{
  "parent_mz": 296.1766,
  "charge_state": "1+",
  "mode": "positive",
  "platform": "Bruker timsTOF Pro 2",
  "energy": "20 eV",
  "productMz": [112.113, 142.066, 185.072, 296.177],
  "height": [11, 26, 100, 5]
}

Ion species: [M+H]+
Based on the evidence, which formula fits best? C18H21N3O
Deduced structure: C=CC1CCN(C(=O)NCc2cccc3cccnc23)CC1
